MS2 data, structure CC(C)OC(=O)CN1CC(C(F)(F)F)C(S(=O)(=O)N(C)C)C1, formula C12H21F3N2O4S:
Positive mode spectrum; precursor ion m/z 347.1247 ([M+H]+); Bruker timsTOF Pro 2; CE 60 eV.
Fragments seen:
"mz","RA","Ion"
"80.0497","9","C5H6N+"
"81.0576","14","C5H7N+"
"82.0650","7","C5H8N+"
"91.0359","22","C4H5F2+"
"103.0358","13","C5H5F2+"
"108.0447","4","C6H6NO+"
"128.0515","5",""
"130.0469","5",""
"139.0373","27",""
"150.0532","100","C6H7F3N+"
"152.0689","7","C6H9F3N+"
"168.0636","8","C6H9F3NO+"
